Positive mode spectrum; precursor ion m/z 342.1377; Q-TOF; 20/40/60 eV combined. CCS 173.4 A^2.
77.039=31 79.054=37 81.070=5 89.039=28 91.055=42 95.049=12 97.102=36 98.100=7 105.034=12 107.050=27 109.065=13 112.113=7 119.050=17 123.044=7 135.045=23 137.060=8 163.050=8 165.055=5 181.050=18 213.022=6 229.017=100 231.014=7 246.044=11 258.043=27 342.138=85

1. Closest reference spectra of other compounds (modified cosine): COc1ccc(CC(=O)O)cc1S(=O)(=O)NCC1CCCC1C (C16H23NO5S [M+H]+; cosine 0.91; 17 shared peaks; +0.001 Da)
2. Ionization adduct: [M+H]+
3. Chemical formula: C16H23NO5S
4. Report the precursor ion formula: C16H24NO5S+
5. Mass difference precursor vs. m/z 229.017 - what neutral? C7H15N
6. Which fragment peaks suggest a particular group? 107.050 = hydroxybenzyl; 91.055 = benzyl/tropylium; 77.039 = phenyl
7. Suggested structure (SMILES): COc1ccc(CC(=O)O)cc1S(=O)(=O)N1CCCC1C(C)C
8. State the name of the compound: 2-(4-methoxy-3-{[2-(propan-2-yl)pyrrolidin-1-yl]sulfonyl}phenyl)acetic acid
